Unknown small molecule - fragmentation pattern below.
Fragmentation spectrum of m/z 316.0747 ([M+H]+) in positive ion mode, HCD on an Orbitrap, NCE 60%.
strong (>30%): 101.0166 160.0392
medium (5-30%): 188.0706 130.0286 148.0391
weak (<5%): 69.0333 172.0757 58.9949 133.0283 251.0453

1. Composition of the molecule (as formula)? C15H13N3O3S
2. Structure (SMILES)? O=C(CCCN1C(=O)c2ccccc2C1=O)Nc1nccs1
3. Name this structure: 4-(1,3-dioxo-2,3-dihydro-1H-isoindol-2-yl)-N-(1,3-thiazol-2-yl)butanamide
